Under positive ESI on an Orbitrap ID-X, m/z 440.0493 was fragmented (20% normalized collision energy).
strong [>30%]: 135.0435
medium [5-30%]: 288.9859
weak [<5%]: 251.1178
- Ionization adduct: [M+H]+
- Elemental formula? C22H18BrNO4
- Fragment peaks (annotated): 288.9859 C14H10BrO2+; 135.0435 C8H7O2+
- Propose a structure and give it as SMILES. O=C(NCc1ccc2c(c1)OCO2)c1ccc(COc2ccc(Br)cc2)cc1
